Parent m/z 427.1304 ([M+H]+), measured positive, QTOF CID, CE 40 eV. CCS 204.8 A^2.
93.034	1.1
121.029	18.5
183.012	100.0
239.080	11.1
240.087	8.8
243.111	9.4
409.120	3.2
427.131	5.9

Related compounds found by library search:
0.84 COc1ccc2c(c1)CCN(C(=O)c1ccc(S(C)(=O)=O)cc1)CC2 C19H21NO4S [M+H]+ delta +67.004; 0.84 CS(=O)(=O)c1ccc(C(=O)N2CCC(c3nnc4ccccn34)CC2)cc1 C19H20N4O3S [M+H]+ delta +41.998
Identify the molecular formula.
C20H21F3N2O3S
Can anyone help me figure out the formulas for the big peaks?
243.111 C12H14F3N2+; 239.080 C12H10F3N2+; 183.012 C8H7O3S+
Which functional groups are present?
amide; sulfone; aniline nitrogen; benzene ring; piperidine; trifluoromethyl
Report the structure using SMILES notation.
C1CCCCN1c1ccc(C(F)(F)F)cc1NC(=O)c1ccc(S(C)(=O)=O)cc1
Record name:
4-methanesulfonyl-N-[2-(piperidin-1-yl)-5-(trifluoromethyl)phenyl]benzamide
